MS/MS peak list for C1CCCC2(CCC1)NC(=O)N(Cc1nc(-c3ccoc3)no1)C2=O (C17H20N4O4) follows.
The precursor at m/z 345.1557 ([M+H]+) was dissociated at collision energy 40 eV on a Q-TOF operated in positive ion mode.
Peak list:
ms2 <- data.frame(mz = c(67.0544, 85.0395, 93.0701, 94.0278, 109.1018, 137.0957, 138.1276, 152.1079, 181.1345),
  RelativeIntensity = c(0.047, 0.088, 0.023, 0.021, 0.209, 0.045, 0.381, 0.137, 1.000),
  ann = c("C5H7+", "C3H5N2O+", "C7H9+", "C5H4NO+", "C8H13+", "C9H13O+", "C9H16N+", "C9H14NO+", "C10H17N2O+"))
Collision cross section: 182.5
